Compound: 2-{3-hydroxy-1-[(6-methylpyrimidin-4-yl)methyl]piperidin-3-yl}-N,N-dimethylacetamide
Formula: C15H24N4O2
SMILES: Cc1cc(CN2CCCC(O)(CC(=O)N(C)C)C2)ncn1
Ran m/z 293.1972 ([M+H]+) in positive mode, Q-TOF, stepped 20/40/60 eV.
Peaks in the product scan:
72.0454 ... 0.05; 80.0507 ... 0.10; 94.0658 ... 0.28; 95.0710 ... 0.15; 96.0813 ... 0.17; 99.0684 ... 0.03; 108.0688 ... 0.27; 108.0815 ... 0.07; 109.0771 ... 0.10; 123.0686 ... 0.07; 136.0865 ... 0.20; 146.0748 ... 0.03; 152.1078 ... 0.09; 188.1190 ... 0.10; 202.1347 ... 1.00; 206.1296 ... 0.05; 230.1295 ... 0.19; 231.1388 ... 0.03; 275.1873 ... 0.88; 293.1980 ... 0.71
Ion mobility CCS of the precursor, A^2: 170.9
